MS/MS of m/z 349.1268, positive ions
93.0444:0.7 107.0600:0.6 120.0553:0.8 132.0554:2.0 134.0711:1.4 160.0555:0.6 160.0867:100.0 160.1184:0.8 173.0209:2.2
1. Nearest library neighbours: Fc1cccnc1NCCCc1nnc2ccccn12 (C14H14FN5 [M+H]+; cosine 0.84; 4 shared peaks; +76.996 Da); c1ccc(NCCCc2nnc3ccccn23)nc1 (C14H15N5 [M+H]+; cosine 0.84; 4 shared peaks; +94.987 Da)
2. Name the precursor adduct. [M+H]+
3. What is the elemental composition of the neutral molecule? C17H15F3N4O
4. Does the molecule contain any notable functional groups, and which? amide, benzene ring, pyridine, imidazole, trifluoromethyl
5. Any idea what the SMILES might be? Cn1c(CCNC(=O)c2ccc(C(F)(F)F)cc2)nc2cccnc21
6. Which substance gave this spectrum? N-(2-{3-METHYL-3H-IMIDAZO[4,5-B]PYRIDIN-2-YL}ETHYL)-4-(TRIFLUOROMETHYL)BENZAMIDE
7. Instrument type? Orbitrap ID-X
8. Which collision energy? NCE 60%
